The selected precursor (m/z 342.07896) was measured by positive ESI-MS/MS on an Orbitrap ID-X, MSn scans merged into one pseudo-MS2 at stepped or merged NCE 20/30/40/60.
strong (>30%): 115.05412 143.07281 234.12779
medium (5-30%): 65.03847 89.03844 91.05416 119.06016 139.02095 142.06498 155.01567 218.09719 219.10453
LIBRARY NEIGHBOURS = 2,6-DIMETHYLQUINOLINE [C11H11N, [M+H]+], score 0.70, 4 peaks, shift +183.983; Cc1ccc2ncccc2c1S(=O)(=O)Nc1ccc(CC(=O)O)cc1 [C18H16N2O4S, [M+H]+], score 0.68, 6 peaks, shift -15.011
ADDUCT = [M+H]+
CANDIDATE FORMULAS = C8H19ClF2N3O5P (-0.6 ppm), C18H15NO4S (-1.5 ppm), C10H17ClFN5O3S (-2.3 ppm), C11H18ClFN3O4P (+2.7 ppm), C10H14ClF6N3O (-3.7 ppm); 49 CHNOPSFCl formulas within 5 ppm
FORMULA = C18H15NO4S
GROUPS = sulfonamide; carbamate; benzene ring; alkyne
SMILES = C#CC1(C)OC(=O)N(S(=O)(=O)c2ccc(C)cc2)c2ccccc21
